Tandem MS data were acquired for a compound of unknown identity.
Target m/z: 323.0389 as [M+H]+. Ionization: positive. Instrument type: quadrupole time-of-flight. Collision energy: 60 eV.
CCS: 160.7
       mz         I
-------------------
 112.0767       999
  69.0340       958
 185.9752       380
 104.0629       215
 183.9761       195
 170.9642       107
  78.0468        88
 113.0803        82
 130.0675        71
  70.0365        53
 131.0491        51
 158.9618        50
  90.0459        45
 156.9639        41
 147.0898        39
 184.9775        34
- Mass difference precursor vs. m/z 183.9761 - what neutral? C7H9NO2
- State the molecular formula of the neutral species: C14H15BrN2O2
- Which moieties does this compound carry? amide; lactam; benzene ring; piperazine; aryl bromide
- Translate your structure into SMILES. O=C1NCCN(C(=O)C2CC2)C1c1ccccc1Br
